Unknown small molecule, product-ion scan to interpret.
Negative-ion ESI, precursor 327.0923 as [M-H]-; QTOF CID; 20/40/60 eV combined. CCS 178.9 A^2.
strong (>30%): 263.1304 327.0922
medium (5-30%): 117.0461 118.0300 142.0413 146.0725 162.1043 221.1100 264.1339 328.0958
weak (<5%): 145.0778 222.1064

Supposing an [M-H]- ion, M works out to 327.0923 + 1.0073 = 328.0996 Da.
Formula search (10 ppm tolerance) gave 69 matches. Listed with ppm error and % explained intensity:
C16H16N4O2S +0.5 ppm, 85%
C13H17FN4O3S -2.9 ppm, 85%
C14H21N2O3PS -4.5 ppm, 81%
C15H21ClN2O2S -5.0 ppm, 69%
Parsimony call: C16H16N4O2S (+0.5 ppm, RDBE 11) beats C13H17FN4O3S, which covers the fragments equally but needs more heteroatom kinds.
Fragment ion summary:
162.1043 C9H12N3-, loss of C7H3NO2S
146.0725 C8H8N3-, loss of C8H7NO2S
117.0461 C7H5N2-, loss of C9H10N2O2S
Parts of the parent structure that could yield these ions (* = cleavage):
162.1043 *Nc1nc(C)c2c(n1)CCCC2
146.0725 *Nc1nc(*)c2c(n1)CCCC2
Identification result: 4-cyano-N-(4-methyl-5,6,7,8-tetrahydroquinazolin-2-yl)benzene-1-sulfonamide (C16H16N4O2S) with SMILES Cc1nc(NS(=O)(=O)c2ccc(C#N)cc2)nc2c1CCCC2.
